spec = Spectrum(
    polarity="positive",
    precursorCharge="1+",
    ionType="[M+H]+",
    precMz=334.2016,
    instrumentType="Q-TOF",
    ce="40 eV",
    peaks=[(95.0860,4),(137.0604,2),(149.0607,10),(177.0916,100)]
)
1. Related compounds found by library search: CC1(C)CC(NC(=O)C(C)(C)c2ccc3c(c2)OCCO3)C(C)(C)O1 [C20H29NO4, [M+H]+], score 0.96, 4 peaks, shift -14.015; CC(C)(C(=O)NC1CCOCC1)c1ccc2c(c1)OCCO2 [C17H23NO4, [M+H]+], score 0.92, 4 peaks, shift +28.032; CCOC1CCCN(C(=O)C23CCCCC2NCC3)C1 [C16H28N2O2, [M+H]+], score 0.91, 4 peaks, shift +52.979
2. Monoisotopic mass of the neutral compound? 333.1940
3. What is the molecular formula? C19H27NO4
4. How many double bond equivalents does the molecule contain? 7
5. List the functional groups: amide, benzene ring
6. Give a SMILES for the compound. CC1(C)CC(NC(=O)C(C)(C)c2ccc3c(c2)OCCO3)CCO1
